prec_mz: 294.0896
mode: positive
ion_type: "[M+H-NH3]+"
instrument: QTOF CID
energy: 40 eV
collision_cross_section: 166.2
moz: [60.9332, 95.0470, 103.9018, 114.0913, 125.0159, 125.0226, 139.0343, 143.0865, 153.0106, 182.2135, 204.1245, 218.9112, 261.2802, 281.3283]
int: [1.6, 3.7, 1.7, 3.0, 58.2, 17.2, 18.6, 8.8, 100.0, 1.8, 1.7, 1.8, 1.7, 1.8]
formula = C15H19ClN2O3
smiles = COCC1(C(N)=O)CCCN1C(=O)c1ccc(C)cc1Cl
